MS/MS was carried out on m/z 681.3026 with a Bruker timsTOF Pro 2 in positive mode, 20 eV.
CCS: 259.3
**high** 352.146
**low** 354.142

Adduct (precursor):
[2M+Na]+
Elemental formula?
C18H23N3OS
Which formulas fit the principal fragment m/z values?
352.146 C18H23N3NaOS+
Degree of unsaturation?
9
